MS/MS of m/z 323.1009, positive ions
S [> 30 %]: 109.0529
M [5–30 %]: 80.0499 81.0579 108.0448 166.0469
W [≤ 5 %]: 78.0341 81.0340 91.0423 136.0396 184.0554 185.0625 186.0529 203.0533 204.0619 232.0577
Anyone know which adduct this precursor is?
[M+H]+
Neutral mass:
322.0929
Molecular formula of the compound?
C16H13F3N2O2
Please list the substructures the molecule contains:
amide; benzene ring; pyridine; trifluoromethyl
Which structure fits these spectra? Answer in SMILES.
Cn1ccc(C(=O)N2CCc3c2cccc3C(F)(F)F)cc1=O
Instrument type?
Bruker timsTOF Pro 2
Collision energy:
60 eV
CCS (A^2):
174.9
